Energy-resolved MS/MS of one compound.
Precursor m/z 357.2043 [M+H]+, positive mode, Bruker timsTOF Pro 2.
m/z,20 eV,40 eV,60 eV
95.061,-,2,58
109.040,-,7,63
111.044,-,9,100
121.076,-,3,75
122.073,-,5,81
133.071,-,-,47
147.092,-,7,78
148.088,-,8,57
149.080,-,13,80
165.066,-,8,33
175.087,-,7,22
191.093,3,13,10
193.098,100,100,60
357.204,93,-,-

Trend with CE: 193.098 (C10H13N2O2+) dominant early, 111.044 (C6H7O2+) dominant late.
1. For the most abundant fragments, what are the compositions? 193.098 C10H13N2O2+; 191.093 C9H11N4O+; 175.087 C10H11N2O+; 165.066 C8H9N2O2+; 148.088 C8H10N3+; 147.092 C9H11N2+; 122.073 C6H8N3+; 121.076 C7H9N2+
2. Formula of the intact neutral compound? C18H24N6O2
3. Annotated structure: c1cnc(N2CCN(C(=O)C3CCCOC3c3nccn3C)CC2)nc1
